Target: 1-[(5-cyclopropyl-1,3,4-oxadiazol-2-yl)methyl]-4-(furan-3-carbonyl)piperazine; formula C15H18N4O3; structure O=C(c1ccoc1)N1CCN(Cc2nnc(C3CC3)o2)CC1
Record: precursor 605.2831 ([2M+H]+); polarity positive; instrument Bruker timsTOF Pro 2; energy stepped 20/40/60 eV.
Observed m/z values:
strong (>30%): 193.0978 303.1459
medium (5-30%): 95.0122 138.0562
weak (<5%): 164.0712
Ion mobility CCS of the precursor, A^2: 238.2
